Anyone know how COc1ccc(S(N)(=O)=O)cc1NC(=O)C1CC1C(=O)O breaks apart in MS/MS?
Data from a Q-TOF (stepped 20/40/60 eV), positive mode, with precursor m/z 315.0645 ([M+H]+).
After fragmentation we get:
ABUNDANT [30-100%] at m/z 188.0702, 218.0821, 232.0607, 234.0775, 280.0285.
LESS ABUNDANT [5-30%] at m/z 160.0393, 174.0544, 180.0631.
